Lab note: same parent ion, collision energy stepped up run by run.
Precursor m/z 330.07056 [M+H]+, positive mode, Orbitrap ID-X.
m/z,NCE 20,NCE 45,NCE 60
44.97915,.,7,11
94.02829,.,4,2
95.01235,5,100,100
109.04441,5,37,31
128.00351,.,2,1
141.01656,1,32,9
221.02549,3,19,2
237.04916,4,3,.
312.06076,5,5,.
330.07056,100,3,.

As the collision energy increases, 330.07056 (C16H13FN3O2S+) gives way to 95.01235 (C5H3O2+) as the dominant ion.
1. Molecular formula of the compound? C16H12FN3O2S
2. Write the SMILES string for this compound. O=C(Nc1ccc(SCc2ccccc2F)nn1)c1ccco1
